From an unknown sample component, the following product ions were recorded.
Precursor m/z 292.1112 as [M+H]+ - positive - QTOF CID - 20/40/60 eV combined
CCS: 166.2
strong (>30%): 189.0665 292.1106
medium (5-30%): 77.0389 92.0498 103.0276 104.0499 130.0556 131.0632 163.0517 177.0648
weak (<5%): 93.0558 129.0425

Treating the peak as [M+H]+ leaves a neutral of 292.1112 - 1.0073 = 291.1039 Da.
formula_candidates=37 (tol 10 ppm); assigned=C14H17N3O2S; error=-0.8 ppm; rdbe=8
Explained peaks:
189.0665 C10H9N2O2+, loss of C4H9NS
177.0648 C9H9N2O2+, loss of C5H9NS
129.0425 C8H5N2+, loss of C6H13NO2S
Structural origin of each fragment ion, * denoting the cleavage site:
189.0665 *Cc1cn2cccc(C(=O)OC)c2n1
177.0648 *c1cn2cccc(C(=O)OC)c2n1
129.0425 *Cc1cn2cccc(*)c2n1
Structure: COC(=O)c1cccn2cc(CN3CCSCC3)nc12 (C14H17N3O2S).
